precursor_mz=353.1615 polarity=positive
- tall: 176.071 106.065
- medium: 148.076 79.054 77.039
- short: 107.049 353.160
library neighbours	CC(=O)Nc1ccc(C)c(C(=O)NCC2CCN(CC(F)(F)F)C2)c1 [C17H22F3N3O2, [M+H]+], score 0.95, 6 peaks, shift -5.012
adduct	[M+H]+
formula	C19H20N4O3
diagnostic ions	77.039 = phenyl
rdbe	12
smiles	CC(=O)Nc1ccc(C)c(C(=O)Nc2[nH]nc(-c3ccc(C)o3)c2C)c1
name	5-acetamido-2-methyl-N-[4-methyl-3-(5-methylfuran-2-yl)-1H-pyrazol-5-yl]benzamide
instrument	Bruker timsTOF Pro 2
collision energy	stepped 20/40/60 eV
ccs	181.1
